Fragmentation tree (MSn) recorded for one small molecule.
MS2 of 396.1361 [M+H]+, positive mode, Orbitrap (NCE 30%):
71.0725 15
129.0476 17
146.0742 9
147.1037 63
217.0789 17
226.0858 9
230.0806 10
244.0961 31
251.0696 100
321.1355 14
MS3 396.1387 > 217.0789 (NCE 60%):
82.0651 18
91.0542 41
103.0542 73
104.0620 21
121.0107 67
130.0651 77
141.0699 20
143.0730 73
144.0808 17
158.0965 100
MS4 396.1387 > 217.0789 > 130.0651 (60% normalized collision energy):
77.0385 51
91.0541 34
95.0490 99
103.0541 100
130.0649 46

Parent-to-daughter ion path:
C21H22N3O3S+ -(C9H9NO3)-> C12H13N2S+
Question: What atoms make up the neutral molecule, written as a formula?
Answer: C21H21N3O3S
Question: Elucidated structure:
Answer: o1c(=O)c(C(CC(CC)=NNC(N)=S)c2ccccc2)c(O)c2ccccc12
Question: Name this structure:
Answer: 3-{3-[(aminocarbothioyl)hydrazono]-1-phenylpentyl}-4-hydroxy-2H-chromen-2-one
